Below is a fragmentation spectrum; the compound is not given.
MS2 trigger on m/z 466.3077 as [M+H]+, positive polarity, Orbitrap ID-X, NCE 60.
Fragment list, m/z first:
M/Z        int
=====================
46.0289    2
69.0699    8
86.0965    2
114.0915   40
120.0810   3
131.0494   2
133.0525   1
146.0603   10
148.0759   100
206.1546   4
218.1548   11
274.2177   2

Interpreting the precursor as [M+H]+ gives M = 466.3077 - 1.0073, i.e. 465.3004 Da.
Neutral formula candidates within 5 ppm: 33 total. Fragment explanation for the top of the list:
C25H40FN3O4 +0.3 ppm, 100%
C26H44NO4P -0.8 ppm, 100%
C27H44ClNO3 -1.2 ppm, 100%
C28H39N3O3 +2.8 ppm, 100%
Equal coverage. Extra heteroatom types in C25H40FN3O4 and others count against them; C28H39N3O3 stands (+2.8 ppm, RDBE 11).
How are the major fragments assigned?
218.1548 C14H20NO+, loss of C14H20N2O2
206.1546 C13H20NO+, loss of C15H20N2O2
148.0759 C9H10NO+, loss of C19H30N2O2
146.0603 C9H8NO+, loss of C19H32N2O2
120.0810 C8H10N+, loss of C20H30N2O3; phenylalanine immonium
114.0915 C6H12NO+, loss of C22H28N2O2
69.0699 C5H9+, loss of C23H31N3O3
These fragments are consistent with JDTic, C28H39N3O3 (CC(C)C(CN1CCC(C)(c2cccc(O)c2)C(C)C1)NC(=O)C1Cc2ccc(O)cc2CN1).
Classification: Phenylpiperidines
